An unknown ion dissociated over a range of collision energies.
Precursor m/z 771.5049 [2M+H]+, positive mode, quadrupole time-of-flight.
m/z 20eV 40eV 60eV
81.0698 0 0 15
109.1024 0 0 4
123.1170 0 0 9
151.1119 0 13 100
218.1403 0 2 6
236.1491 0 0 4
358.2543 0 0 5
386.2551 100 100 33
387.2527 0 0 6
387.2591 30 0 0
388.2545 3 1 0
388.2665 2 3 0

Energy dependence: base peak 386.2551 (C21H32N5O2+) at low CE -> 151.1119 (C10H15O+) at high CE.
1. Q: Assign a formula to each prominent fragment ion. 386.2551 C21H32N5O2+; 151.1119 C10H15O+; 81.0698 C6H9+
2. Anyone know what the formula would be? C21H31N5O2
3. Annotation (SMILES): O=C(NC1(C2CCN(C(=O)C3(C4CCCCC4)CC3)CC2)CC1)c1c[nH]nn1
